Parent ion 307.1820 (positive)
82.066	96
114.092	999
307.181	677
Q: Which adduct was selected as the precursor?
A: [M+H]+
Q: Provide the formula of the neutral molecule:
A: C17H23FN2O2
Q: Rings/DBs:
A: 7
Q: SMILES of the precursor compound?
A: COC1CC(C(=O)NCC2(c3ccc(F)cc3)CC2)N(C)C1
Q: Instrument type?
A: Bruker timsTOF Pro 2
Q: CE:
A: 20 eV
Q: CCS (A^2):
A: 171.8
